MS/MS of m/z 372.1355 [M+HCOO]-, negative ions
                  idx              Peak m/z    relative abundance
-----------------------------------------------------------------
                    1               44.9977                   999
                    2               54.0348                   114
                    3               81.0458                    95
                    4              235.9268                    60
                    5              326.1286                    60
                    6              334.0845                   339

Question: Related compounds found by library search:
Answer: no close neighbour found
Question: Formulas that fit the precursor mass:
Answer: C21H17N3O (+0.4 ppm), C10H22FN5O4S (-1.1 ppm), C8H16F3N9O2 (-1.9 ppm); 21 CHNOPSFCl formulas within 5 ppm
Question: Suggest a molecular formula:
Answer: C21H17N3O
Question: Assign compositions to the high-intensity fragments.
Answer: 326.1286 C21H16N3O-
Question: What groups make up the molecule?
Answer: amide; benzene ring; pyridine; pyrazole
Question: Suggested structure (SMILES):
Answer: O=C(NCc1cnn2ccccc12)c1ccc(-c2ccccc2)cc1
Question: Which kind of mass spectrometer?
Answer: Orbitrap ID-X, MSn scans merged into one pseudo-MS2
Question: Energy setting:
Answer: stepped or merged NCE 15/20/40/60
